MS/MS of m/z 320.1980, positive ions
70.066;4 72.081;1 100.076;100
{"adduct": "[M+H]+", "formula": "C17H25N3O3", "precursor_ion": "C17H26N3O3+", "fragments": "100.076 C5H10NO+, 70.066 C4H8N+", "diagnostic_ions": "100.076 = methylene-morpholinium", "smiles": "C1COCCN1CC(=O)Nc1ccccc1C(=O)NCC(C)C", "instrument": "Bruker timsTOF Pro 2", "collision_energy": "40 eV", "ccs": "183.1"}
